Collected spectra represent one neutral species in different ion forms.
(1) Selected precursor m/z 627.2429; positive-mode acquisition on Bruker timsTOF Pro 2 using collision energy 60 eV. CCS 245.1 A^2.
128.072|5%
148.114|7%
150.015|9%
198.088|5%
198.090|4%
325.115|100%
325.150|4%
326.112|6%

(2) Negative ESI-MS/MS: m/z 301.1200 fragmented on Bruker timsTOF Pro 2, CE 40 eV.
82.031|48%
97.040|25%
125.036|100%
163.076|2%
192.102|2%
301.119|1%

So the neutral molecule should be 302.1268 from 627.2429 as [2M+Na]+, 302.1273 from 301.1200 as [M-H]-.
- Formula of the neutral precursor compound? C16H18N2O4
- Formula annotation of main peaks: from the [M-H]- precursor, 125.036 C5H5N2O2-, 97.040 C4H5N2O-, 82.031 C4H4NO-
- Report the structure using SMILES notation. Cc1ccccc1CC(CNC(=O)c1ncoc1C)C(=O)O
